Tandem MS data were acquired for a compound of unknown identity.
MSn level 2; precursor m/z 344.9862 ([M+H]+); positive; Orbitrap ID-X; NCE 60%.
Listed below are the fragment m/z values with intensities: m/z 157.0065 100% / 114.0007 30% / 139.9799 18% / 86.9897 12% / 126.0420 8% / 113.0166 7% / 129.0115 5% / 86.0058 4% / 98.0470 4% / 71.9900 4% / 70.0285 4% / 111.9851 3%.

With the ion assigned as [M+H]+, the free molecule has mass 344.9862 - 1.0073 = 343.9789.
Mass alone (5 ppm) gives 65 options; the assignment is C13H10Cl2N2O3S, error 0.0 ppm, RDBE 9.
Consistent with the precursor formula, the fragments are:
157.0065 C5H5N2O2S+, loss of C8H6Cl2O
139.9799 C5H2NO2S+, loss of C8H9Cl2NO
129.0115 C4H5N2OS+, loss of C9H6Cl2O2
126.0420 C5H6N2O2+, loss of C8H5Cl2OS
113.0166 C4H5N2S+, loss of C9H6Cl2O3
98.0470 C4H6N2O+, loss of C9H5Cl2O2S
86.9897 C3H3OS+, loss of C10H8Cl2N2O2
Fragment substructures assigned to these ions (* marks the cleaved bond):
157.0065 *SCc1cc(=O)[nH]c(=O)[nH]1
126.0420 *Cc1cc(=O)[nH]c(=O)[nH]1
86.9897 *CSCC(*)=O
Our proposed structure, C(SCc1cc(=O)[nH]c(=O)[nH]1)C(=O)c1ccc(Cl)cc1Cl, matches the formula C13H10Cl2N2O3S.
